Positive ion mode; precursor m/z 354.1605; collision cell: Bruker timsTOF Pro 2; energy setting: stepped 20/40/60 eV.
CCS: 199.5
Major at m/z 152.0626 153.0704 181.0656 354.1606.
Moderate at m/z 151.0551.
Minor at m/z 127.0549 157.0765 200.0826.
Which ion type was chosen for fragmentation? [M+H]+. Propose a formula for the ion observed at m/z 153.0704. C12H9+. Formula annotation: C23H19N3O. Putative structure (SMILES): Cc1n[nH]c(-c2ccccc2)c1NC(=O)c1ccc(-c2ccccc2)cc1.
